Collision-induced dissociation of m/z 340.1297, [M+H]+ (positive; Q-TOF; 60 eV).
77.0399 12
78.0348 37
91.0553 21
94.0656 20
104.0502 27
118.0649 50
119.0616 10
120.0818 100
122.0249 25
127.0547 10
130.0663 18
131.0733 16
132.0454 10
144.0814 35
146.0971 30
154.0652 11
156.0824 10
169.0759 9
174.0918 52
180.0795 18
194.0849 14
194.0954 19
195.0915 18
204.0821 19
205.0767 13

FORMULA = C18H17N3O4
DIAGNOSTIC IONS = 77.0399 = phenyl
GROUPS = carboxylic acid; amide; lactam; benzene ring; pyridine
SMILES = CC1CC(NC(=O)c2ccc(C(=O)O)nc2)C(=O)N1c1ccccc1
